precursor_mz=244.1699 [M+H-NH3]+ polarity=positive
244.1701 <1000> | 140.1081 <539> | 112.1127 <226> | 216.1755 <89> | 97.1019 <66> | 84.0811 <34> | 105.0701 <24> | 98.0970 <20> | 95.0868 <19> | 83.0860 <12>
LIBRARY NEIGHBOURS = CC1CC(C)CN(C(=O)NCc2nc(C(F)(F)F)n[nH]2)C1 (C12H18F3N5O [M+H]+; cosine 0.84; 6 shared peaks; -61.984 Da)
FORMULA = C16H24N2O
SMILES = NCC(C(=O)N1CCCCCCC1)c1ccccc1
INSTRUMENT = Bruker timsTOF Pro 2
COLLISION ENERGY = 20 eV
CCS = 154.0
